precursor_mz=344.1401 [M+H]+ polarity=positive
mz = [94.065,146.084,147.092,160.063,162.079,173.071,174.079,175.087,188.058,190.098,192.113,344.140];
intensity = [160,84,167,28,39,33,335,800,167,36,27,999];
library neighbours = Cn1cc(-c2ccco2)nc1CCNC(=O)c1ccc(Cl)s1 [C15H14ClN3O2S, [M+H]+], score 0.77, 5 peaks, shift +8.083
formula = C18H18FN3O3
fragments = 175.087 C10H11N2O+, 174.079 C10H10N2O+, 147.092 C9H11N2+
smiles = c1cc(F)ccc1OCC(=O)NCCc1nc(-c2ccco2)cn1C
instrument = Orbitrap ID-X
collision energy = NCE 20/45/60 merged
